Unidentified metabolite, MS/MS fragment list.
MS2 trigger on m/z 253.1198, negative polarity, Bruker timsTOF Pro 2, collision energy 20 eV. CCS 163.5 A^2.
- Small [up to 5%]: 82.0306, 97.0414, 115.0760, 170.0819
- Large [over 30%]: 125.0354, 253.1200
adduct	[M-H]-
formula	C12H18N2O4
smiles	Cc1ocnc1C(=O)NCC(CC(C)C)C(=O)O
